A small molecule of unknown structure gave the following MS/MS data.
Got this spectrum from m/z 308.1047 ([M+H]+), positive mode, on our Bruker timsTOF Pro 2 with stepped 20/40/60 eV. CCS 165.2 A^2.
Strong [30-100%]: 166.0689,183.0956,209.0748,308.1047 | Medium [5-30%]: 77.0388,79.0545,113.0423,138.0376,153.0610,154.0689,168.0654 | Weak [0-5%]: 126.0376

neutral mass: 307.0966
formula: C12H16F3N3OS
rdbe: 5
groups: urea, thiazole, trifluoromethyl
smiles: c12nc(CCNC(=O)NCC(F)(F)F)sc1CCCC2
